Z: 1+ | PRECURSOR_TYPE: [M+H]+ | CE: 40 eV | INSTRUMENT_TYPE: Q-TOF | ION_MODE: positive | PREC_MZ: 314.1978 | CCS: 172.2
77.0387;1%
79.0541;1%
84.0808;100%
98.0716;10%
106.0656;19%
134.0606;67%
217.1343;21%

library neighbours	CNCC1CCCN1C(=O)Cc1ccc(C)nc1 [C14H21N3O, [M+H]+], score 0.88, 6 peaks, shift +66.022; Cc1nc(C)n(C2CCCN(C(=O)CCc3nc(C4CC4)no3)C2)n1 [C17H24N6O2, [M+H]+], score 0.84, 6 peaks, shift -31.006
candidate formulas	C17H23N5O (+0.8 ppm), C16H28ClN3O (-5.0 ppm), C14H29F2NO2S (+5.8 ppm); 18 CHNOPSFCl formulas within 10 ppm
formula	C17H23N5O
precursor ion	C17H24N5O+
diagnostic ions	84.0808 = tetrahydropyridinium (piperidine type)
name	1-[3-(3,5-dimethyl-1H-1,2,4-triazol-1-yl)piperidin-1-yl]-2-(6-methylpyridin-3-yl)ethan-1-one
smiles	Cc1ccc(CC(=O)N2CCCC(n3nc(C)nc3C)C2)cn1
